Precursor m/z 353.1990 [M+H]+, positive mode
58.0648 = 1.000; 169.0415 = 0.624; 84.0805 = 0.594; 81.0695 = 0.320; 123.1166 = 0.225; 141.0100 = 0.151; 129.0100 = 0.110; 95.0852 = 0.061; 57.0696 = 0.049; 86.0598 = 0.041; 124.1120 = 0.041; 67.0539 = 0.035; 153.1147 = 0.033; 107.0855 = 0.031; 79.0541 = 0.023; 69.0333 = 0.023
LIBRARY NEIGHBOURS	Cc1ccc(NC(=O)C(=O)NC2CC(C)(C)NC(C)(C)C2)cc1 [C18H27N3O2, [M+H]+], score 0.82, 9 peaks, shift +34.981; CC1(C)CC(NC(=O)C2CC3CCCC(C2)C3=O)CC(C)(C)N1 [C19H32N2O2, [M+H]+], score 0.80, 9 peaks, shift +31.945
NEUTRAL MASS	352.1918
FORMULA	C19H29ClN2O2
GROUPS	amide, secondary amine, benzene ring, piperidine, aryl chloride
SMILES	CC1(C)CC(NC(=O)C(C)(C)Oc2ccc(Cl)cc2)CC(C)(C)N1
INSTRUMENT	Orbitrap ID-X
COLLISION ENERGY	NCE 60%
